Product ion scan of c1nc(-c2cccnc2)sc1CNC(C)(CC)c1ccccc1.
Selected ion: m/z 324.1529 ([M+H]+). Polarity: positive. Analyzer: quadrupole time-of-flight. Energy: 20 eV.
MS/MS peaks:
91.0547, 14
133.1018, 29
163.0339, 4
192.0591, 100
324.1532, 15
Collision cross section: 245.6
